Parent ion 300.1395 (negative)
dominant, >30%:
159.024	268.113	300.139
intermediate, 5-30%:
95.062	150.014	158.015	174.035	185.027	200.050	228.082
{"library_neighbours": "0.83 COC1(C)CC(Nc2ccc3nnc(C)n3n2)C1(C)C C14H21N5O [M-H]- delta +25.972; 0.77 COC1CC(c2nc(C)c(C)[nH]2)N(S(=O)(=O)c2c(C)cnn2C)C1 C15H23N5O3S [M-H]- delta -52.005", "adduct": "[M-H]-", "neutral_mass": "301.1460", "candidate_formulas": "C13H21ClFN5 (-0.6 ppm), C10H24FN3O4S (-1.3 ppm), C13H23N3O3S (+2.5 ppm), C10H22ClF2N5O (-4.4 ppm), C16H19F4N (+4.7 ppm); 27 CHNOPSFCl formulas within 10 ppm", "formula": "C13H23N3O3S", "precursor_ion": "C13H22N3O3S-", "rdbe": "4", "groups": "methoxy, sulfonamide, pyrazole", "smiles": "CCn1cc(S(=O)(=O)NC2CC(C)(OC)C2(C)C)cn1", "instrument": "Bruker timsTOF Pro 2", "collision_energy": "20 eV", "ccs": "174.8"}
